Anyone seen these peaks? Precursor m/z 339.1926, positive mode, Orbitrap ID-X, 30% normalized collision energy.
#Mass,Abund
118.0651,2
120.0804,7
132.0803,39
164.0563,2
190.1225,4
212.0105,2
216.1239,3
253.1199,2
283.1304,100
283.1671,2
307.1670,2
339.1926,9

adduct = [M+H]+
fragments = 283.1304 C14H15N6O+; 216.1239 C11H14N5+; 132.0803 C9H10N+; 120.0804 C8H10N+
neutral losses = C4H8 (butene) to 283.1304
formula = C18H22N6O
rdbe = 11
smiles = O=c1[nH]c(N2CCC(c3ccccn3)C2)nc2c1cnn2C(C)(C)C
